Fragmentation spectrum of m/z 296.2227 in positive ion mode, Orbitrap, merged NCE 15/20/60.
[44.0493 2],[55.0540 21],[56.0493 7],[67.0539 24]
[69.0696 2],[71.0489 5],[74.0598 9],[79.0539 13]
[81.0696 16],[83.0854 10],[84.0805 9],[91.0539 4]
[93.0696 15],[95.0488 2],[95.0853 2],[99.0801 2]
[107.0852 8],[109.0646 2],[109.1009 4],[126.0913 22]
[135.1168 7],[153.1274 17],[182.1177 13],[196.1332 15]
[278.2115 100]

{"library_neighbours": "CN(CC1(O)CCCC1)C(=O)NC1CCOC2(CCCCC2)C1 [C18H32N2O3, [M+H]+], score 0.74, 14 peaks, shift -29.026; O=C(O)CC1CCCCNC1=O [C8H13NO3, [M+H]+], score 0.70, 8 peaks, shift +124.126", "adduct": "[M+H]+", "candidate_formulas": "C10H29N7OS (0.0 ppm), C14H30FNO4 (-1.6 ppm), C17H29NO3 (+2.3 ppm), C15H31F2NS (+3.0 ppm)", "formula": "C17H29NO3", "fragments": "278.2115 C17H28NO2+, 153.1274 C10H17O+, 126.0913 C7H12NO+, 67.0539 C5H7+, 55.0540 C4H7+", "groups": "amide, alcohol", "smiles": "CC(O)(CC(=O)NC1CCOC2(CCCCC2)C1)C1CC1"}
